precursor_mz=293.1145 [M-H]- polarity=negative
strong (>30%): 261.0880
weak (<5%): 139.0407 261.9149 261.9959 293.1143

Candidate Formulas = C14H18N2O5 (+0.7 ppm), C11H19FN2O6 (-3.2 ppm), C9H19ClN6O3 (+3.6 ppm), C12H23O6P (-4.9 ppm), C13H21F2O3P (+7.3 ppm); 31 CHNOPSFCl formulas within 10 ppm
Formula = C14H18N2O5
Fragments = 261.0880 C13H13N2O4-
Rdbe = 7
Smiles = C1CC(NC(=O)c2ccoc2CC(=O)OC)CN(C)C1=O
Instrument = Bruker timsTOF Pro 2
Collision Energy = 20 eV
Ccs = 196.7
